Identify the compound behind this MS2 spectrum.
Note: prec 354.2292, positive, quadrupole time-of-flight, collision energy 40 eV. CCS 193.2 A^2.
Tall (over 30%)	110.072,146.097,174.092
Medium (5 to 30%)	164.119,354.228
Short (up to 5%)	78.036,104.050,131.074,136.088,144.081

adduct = [M+H]+
formula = C20H27N5O
smiles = Cn1ccnc1N1CCC(NC(=O)c2cccc(N3CCCC3)c2)CC1
